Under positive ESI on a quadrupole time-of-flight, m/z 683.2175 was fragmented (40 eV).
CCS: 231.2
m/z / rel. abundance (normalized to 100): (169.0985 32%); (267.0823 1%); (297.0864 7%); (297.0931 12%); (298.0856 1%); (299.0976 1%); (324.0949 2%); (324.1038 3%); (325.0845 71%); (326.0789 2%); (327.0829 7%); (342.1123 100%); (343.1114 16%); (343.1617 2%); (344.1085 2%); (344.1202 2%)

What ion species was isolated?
[2M+H]+
How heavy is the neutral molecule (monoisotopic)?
341.1045
Elemental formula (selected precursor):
C28H39N6O10S2+
Assigned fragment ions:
169.0985 C8H13N2O2+
Which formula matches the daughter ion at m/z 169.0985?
C8H13N2O2+
What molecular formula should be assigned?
C14H19N3O5S
Count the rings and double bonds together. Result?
7
Which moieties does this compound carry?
amide, lactam, sulfonamide, benzene ring
Which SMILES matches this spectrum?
NS(=O)(=O)c1ccc(OCC(=O)NC2CCCCNC2=O)cc1
